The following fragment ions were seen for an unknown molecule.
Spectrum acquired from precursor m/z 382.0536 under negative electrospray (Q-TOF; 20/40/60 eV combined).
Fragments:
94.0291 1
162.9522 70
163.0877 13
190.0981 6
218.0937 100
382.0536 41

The [M-H]- assignment implies a neutral mass of 382.0536 + 1.0073 = 383.0609 Da.
Taking C17H16Cl2FN3O2 from the 168 candidates at 10 ppm (+1.3 ppm error, RDBE 10).
Key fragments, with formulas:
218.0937 C11H12N3O2-, loss of C6H3Cl2F
190.0981 C10H12N3O-, loss of C7H3Cl2FO
163.0877 C9H11N2O-, loss of C8H4Cl2FNO
162.9522 C6H2Cl2F-, loss of C11H13N3O2
The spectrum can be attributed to 2,4-dichloro-5-fluoro-N-{[2-(morpholin-4-yl)pyridin-4-yl]methyl}benzamide, C17H16Cl2FN3O2, O=C(NCc1ccnc(N2CCOCC2)c1)c1cc(F)c(Cl)cc1Cl.
